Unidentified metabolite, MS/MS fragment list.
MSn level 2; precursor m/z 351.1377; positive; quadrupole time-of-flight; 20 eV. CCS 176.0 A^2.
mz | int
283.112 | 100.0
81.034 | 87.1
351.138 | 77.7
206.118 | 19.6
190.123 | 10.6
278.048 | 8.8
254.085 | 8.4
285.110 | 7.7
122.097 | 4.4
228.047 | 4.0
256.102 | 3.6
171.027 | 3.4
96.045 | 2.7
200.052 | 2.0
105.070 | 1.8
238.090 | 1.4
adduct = [M+H]+
formula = C17H22N2O4S
smiles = CCN(CC)C(=O)c1cc(S(=O)(=O)NCc2ccco2)ccc1C
